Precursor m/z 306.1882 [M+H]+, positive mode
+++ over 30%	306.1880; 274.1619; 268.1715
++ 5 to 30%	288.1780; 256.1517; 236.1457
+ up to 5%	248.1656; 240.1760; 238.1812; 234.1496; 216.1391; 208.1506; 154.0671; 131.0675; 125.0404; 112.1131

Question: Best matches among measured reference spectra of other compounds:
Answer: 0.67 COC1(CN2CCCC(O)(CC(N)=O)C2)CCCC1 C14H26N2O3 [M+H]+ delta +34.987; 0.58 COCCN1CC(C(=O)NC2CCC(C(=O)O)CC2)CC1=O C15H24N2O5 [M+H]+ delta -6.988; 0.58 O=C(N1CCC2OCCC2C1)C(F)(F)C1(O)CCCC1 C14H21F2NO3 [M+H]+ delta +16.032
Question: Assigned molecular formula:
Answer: C15H25F2NO3
Question: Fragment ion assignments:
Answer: 274.1619 C14H22F2NO2+, 256.1517 C14H20F2NO+, 236.1457 C11H20F2NO2+
Question: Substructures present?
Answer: amide; alcohol; methoxy
Question: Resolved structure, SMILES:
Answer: COCC1CCCCN(C(=O)C(F)(F)C2(O)CCCC2)C1
Question: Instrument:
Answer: Bruker timsTOF Pro 2
Question: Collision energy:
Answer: 20 eV
Question: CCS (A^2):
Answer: 164.7
